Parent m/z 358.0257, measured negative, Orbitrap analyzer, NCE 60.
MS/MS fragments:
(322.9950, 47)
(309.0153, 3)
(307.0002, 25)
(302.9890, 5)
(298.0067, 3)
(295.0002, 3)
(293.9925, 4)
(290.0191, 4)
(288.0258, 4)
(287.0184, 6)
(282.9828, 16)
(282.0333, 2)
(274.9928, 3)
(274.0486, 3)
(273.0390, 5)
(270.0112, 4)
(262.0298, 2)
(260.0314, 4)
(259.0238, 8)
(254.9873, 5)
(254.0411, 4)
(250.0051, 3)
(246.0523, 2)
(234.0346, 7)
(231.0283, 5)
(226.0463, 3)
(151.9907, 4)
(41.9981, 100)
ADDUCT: [M-H]-
NEUTRAL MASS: 359.0336
CANDIDATE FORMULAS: C15H15Cl2NO5 (+0.7 ppm), C12H17ClF2NO3PS (+1.8 ppm), C16H10ClF4NO2 (-1.8 ppm), C10H14FNO10S (+2.0 ppm), C12H14N3O6PS (-3.1 ppm); 73 CHNOPSFCl formulas within 5 ppm
FORMULA: C16H10ClF4NO2
FRAGMENTS: 322.9950 C15H5ClF3NO2-, 307.0002 C15H5ClF3NO-, 287.0184 C15H4F3NO2-, 234.0346 C15H5FNO-, 41.9981 CNO-
CLASS: Indoles and derivatives / Indolines
SMILES: O=C1Nc2cc(C(F)(F)F)ccc2C1(F)c1cc(Cl)ccc1OC
NAME: Flindokalner
